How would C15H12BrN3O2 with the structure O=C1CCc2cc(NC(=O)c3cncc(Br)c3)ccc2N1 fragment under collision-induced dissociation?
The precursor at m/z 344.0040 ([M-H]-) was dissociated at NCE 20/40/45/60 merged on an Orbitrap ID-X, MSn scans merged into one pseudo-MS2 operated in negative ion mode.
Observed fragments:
# mass/charge	Relative intensity	annotation
41.0031	3	C2HO-
41.9984	14	CNO-
78.9185	36	Br-
131.0252	2	C7H3N2O-
142.0299	3	C9H4NO-
143.0615	3	C9H7N2-
155.9448	2	C5H3BrN-
157.0407	9	C9H5N2O-
159.0564	7	C9H7N2O-
172.0279	3	C9H4N2O2-
185.0357	16
187.0511	100	C10H7N2O2-
344.0030	36	C15H11BrN3O2-
